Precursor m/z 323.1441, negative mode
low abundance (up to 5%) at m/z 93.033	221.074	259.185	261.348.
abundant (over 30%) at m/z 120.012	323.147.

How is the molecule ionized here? [M-H]-
Possible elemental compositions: C24H20O (-0.1 ppm), C16H24N2O3S (+1.9 ppm), C14H29O4PS (-3.2 ppm), C14H26FO5P (+3.7 ppm); 40 CHNOPSFCl formulas within 10 ppm
From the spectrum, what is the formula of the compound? C16H24N2O3S
Formula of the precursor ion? C16H23N2O3S-
What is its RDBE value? 6
Predicted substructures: amide; sulfonamide; benzene ring
Propose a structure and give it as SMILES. C=CCNS(=O)(=O)Cc1ccc(NC(=O)CC(C)(C)C)cc1
MS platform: Bruker timsTOF Pro 2
Energy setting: stepped 20/40/60 eV
CCS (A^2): 192.0
